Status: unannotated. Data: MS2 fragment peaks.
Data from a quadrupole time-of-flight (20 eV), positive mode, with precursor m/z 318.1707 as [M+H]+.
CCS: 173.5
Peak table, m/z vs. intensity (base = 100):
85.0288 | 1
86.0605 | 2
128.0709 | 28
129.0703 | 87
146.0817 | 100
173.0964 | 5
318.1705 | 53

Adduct [M+H]+ -> M = 318.1707 - 1.0073 = 317.1634 Da
Exam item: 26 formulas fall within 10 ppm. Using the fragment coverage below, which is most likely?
C15H24FNO5 -1.3 ppm, 59%
C9H25FN5O4P +1.9 ppm, 87%
C18H23NO4 +2.3 ppm, 100%
C11H20FN7O3 +7.1 ppm, 61%
Best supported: C18H23NO4, mass error +2.3 ppm, RDBE 8.
How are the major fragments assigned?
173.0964 C12H13O+, loss of C6H11NO3
146.0817 C6H12NO3+, loss of C12H12O
129.0703 C10H9+, loss of C8H15NO4
128.0709 C6H10NO2+, loss of C12H14O2
Fragment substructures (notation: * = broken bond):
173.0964 *C(=O)CC1CCc2ccccc2C1
146.0817 *N1CCOC(CC(=O)O)C1
129.0703 *C1CCc2ccccc2C1
The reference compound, O=C(O)CC1CN(C(=O)CC2CCc3ccccc3C2)CCO1, has the formula C18H23NO4.
